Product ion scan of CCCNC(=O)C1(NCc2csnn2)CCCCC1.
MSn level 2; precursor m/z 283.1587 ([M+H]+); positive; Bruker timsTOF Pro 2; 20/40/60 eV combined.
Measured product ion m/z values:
70.996 3.1
81.071 2.4
98.098 11.7
134.097 11.3
168.085 4.4
168.139 11.0
196.091 100.0
283.159 7.1
Collision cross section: 169.6
